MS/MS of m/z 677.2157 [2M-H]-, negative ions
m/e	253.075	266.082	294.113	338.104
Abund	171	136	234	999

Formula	C19H17NO5
Smiles	O=C(O)c1ccc2c(c1)CCN2C(=O)c1ccc2c(c1)OCCCO2
Instrument	Bruker timsTOF Pro 2
Collision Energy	stepped 20/40/60 eV
Ccs	253.2
